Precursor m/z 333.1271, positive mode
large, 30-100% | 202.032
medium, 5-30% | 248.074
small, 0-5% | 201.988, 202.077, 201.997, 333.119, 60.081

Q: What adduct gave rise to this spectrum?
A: [M+H]+
Q: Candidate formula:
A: C17H20N2O3S
Q: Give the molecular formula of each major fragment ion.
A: 248.074 C13H14NO2S+, 202.032 C11H8NOS+
Q: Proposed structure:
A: CCCNC(=O)Nc1cc(-c2ccccc2)sc1C(=O)OCC
Q: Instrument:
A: Orbitrap ID-X
Q: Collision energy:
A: NCE 15
